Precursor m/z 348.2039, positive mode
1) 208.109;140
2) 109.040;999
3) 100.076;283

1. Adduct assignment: [M+H]+
2. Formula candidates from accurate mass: C12H28F3N5OS (-0.1 ppm), C17H25N5O3 (+2.5 ppm), C11H27F2N5O5 (-4.0 ppm); 24 CHNOPSFCl formulas within 10 ppm
3. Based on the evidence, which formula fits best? C17H25N5O3
4. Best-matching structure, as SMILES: COC1CC(c2nc(C)no2)N(C(=O)c2cc(C)n(C(C)(C)C)n2)C1
5. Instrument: Bruker timsTOF Pro 2
6. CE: 40 eV
7. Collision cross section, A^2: 183.8
